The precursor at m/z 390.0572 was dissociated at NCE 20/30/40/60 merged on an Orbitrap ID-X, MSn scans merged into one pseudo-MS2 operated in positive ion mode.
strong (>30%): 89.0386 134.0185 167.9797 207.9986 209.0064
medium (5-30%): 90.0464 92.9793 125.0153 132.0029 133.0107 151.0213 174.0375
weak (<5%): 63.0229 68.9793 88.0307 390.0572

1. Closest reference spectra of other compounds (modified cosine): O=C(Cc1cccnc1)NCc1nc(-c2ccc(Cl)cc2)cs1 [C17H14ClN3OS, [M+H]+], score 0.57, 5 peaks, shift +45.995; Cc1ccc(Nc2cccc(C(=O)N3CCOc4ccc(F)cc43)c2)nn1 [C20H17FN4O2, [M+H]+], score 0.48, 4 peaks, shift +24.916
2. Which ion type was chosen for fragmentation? [M+H]+
3. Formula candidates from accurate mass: C19H16ClNO4S (+2.7 ppm), C17H9F6NO3 (+3.2 ppm), C11H12ClF4N5O4 (-3.8 ppm), C10H13F2N3O11 (-4.9 ppm); 98 CHNOPSFCl formulas within 5 ppm
4. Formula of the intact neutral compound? C19H16ClNO4S
5. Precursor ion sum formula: C19H17ClNO4S+
6. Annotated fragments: 207.9986 C10H7ClNS+; 174.0375 C10H8NS+; 89.0386 C7H5+
7. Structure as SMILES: Cc1cc(OCc2nc(-c3ccccc3Cl)cs2)ccc1OCC(=O)O
